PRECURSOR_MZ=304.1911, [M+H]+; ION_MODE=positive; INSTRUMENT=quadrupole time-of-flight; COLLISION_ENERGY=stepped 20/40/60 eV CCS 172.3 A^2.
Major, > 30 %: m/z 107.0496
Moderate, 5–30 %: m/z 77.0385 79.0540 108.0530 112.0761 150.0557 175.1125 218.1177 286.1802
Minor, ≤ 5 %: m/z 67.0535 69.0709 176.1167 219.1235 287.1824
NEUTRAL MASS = 303.1834
FORMULA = C18H25NO3
SMILES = CC(O)(C(=O)NCc1ccc(OC2CCCC2)cc1)C1CC1
NAME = N-{[4-(cyclopentyloxy)phenyl]methyl}-2-cyclopropyl-2-hydroxypropanamide
